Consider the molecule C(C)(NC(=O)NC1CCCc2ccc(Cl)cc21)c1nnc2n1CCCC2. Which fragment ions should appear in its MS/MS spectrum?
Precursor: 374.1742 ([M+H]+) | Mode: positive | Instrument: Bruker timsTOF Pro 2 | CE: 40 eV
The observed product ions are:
MZ=124.0876, h=59, ion=C6H10N3+ | MZ=150.1033, h=30, ion=C8H12N3+ | MZ=165.0473, h=5, ion=C10H10Cl+ | MZ=167.1297, h=4, ion=C8H15N4+ | MZ=193.1093, h=100, ion=C9H13N4O+ | MZ=374.1749, h=11, ion=C19H25ClN5O+
